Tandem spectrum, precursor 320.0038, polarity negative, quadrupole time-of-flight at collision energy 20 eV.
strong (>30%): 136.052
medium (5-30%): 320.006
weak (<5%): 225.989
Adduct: [M-H]-
Formula: C13H12BrN3O2
Smiles: O=C(c1cnc[nH]1)N1CCOc2ccc(Br)cc2C1
Name: 7-bromo-4-(1H-imidazole-5-carbonyl)-2,3,4,5-tetrahydro-1,4-benzoxazepine
